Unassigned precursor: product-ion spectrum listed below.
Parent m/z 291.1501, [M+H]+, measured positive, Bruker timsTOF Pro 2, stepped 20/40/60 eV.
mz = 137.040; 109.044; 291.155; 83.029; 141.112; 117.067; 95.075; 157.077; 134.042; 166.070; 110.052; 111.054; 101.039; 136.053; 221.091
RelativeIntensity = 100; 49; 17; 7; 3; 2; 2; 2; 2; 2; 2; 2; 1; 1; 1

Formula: C16H19FN2O2
Smiles: Cc1ccc(F)cc1C(=O)N1CCCC2C(=O)N(C)CC21
